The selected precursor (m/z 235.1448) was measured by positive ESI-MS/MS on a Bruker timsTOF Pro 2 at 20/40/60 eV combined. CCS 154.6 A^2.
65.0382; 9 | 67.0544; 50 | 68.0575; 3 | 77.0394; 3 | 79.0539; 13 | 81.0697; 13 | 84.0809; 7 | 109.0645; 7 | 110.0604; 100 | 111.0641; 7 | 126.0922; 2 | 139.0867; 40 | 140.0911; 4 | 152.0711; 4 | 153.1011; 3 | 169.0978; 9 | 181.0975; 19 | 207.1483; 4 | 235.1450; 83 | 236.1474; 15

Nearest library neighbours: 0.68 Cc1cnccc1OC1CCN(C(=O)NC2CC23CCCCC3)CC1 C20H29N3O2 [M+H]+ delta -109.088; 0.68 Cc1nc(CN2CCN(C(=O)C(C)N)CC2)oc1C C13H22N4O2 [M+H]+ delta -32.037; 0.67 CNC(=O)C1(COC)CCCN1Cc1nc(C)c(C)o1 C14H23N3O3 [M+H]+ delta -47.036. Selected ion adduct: [M+H-H2O]+. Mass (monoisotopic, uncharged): 252.1474. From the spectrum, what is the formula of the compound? C13H20N2O3. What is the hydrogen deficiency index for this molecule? 5. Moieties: carboxylic acid; urea; pyrrolidine. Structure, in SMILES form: O=C(O)C(CNC(=O)N1CC2CC1C2)C1CCC1. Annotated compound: 3-({2-azabicyclo[2.1.1]hexane-2-carbonyl}amino)-2-cyclobutylpropanoic acid.
